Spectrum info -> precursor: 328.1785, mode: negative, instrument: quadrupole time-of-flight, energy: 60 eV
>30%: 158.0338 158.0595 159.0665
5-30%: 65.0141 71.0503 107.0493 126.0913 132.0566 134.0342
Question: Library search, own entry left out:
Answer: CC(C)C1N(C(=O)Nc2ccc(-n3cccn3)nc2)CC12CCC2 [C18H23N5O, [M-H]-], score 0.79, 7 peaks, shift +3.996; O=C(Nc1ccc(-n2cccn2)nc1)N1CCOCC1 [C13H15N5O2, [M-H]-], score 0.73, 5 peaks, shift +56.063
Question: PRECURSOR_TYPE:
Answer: [M-H]-
Question: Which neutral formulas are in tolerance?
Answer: C17H23N5O2 (+1.8 ppm), C12H24ClN9 (+4.4 ppm), C12H21F2N9 (-9.2 ppm), C14H24F5N3 (-9.9 ppm); 26 CHNOPSFCl formulas within 10 ppm
Question: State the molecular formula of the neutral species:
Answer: C17H23N5O2
Question: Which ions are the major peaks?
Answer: 159.0665 C8H7N4-, 134.0342 C6H4N3O-, 132.0566 C7H6N3-, 126.0913 C7H12NO-, 107.0493 C7H7O-, 71.0503 C4H7O-, 65.0141 C3HN2-
Question: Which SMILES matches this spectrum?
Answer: CC1(C)CN(C(=O)Nc2ccc(-n3cccn3)nc2)CC(C)(C)O1
